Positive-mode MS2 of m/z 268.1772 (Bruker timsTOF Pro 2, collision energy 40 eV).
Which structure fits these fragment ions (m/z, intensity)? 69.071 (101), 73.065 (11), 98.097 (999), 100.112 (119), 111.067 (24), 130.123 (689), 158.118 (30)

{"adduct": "[M+H]+", "precursor_ion": "C12H22N5O2+", "formula": "C12H21N5O2", "groups": "ester; methoxy; secondary amine", "smiles": "COC(=O)C(NCc1nnnn1C1CC1)C(C)(C)C"}
